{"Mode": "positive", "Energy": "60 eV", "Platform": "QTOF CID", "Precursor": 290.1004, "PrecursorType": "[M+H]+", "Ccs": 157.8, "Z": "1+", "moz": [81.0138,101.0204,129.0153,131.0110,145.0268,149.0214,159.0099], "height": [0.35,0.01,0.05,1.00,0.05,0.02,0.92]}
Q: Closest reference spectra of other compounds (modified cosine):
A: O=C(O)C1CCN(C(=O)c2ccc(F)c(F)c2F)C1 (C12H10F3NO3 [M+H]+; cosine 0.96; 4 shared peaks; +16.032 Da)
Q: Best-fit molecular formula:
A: C13H14F3NO3
Q: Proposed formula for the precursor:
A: C13H15F3NO3+
Q: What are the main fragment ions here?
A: 131.0110 C6H2F3+
Q: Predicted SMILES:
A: OCC1CC(OC)CN1C(=O)c1ccc(F)c(F)c1F
